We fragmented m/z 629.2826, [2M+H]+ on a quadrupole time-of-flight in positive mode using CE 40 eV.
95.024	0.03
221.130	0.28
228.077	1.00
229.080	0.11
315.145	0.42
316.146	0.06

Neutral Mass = 314.1379
Formula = C16H18N4O3
Fragments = 315.145 C16H19N4O3+, 228.077 C12H10N3O2+, 221.130 C12H17N2O2+
Smiles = c1(C)ccc(NC(=O)c2cnc[nH]2)cc1C(=O)N1CCOCC1
